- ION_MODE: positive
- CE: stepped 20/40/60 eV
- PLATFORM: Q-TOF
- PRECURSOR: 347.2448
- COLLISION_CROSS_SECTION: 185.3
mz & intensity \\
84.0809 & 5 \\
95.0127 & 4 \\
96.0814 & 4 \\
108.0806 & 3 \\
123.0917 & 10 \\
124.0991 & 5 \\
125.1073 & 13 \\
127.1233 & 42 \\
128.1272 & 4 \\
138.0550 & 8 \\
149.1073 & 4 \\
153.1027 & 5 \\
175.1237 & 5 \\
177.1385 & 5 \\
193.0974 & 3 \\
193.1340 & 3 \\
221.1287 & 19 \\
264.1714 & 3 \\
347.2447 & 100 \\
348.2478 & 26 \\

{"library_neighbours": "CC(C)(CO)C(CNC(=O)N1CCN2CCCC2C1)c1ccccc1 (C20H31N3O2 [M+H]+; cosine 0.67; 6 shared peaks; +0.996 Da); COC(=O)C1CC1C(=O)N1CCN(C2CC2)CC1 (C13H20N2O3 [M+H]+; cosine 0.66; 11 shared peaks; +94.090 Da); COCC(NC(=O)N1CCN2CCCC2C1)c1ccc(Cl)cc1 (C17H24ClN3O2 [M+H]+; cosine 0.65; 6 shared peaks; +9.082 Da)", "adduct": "[M+H]+", "neutral_mass": "346.2369", "formula": "C19H30N4O2", "precursor_ion": "C19H31N4O2+", "name": "2-[(1R,2R)-2-{octahydropyrrolo[1,2-a]pyrazine-2-carbonyl}cyclopropanecarbonyl]-octahydropyrrolo[1,2-a]pyrazine", "smiles": "C1C2CCCN2CCN1C(=O)C1CC1C(=O)N1CCN2CCCC2C1"}
